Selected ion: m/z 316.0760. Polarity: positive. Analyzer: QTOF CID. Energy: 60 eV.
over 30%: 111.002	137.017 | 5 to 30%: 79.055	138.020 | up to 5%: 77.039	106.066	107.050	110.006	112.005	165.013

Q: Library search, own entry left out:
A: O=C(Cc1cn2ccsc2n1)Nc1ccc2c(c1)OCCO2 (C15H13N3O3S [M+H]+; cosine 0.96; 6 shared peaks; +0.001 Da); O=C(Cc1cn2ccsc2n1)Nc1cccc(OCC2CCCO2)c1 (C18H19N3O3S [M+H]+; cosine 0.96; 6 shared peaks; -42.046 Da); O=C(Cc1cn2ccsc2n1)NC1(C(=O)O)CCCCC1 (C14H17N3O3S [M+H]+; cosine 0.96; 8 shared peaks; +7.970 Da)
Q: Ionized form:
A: [M+H]+
Q: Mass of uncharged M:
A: 315.0678
Q: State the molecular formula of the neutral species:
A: C15H13N3O3S
Q: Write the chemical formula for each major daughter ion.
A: 165.013 C7H5N2OS+, 137.017 C6H5N2S+, 79.055 C6H7+
Q: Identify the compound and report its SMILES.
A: O=C(Cc1cn2ccsc2n1)NC(C(=O)O)c1ccccc1
